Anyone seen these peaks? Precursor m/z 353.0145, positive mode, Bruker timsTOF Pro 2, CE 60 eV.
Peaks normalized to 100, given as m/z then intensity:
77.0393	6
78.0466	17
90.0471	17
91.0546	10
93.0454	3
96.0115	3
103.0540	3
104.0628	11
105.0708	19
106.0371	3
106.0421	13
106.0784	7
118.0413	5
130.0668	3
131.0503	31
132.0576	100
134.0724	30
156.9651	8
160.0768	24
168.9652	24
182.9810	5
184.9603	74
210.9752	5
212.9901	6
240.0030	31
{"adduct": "[M+H]+", "formula": "C14H13BrN2O4", "fragments": "240.0030 C10H11BrNO+, 184.9603 C7H6BrO+, 134.0724 C9H10O+, 132.0576 C9H8O+, 131.0503 C9H7O+", "smiles": "C1COc2ccc(Br)cc2CN1Cc1nc(C(=O)O)co1"}
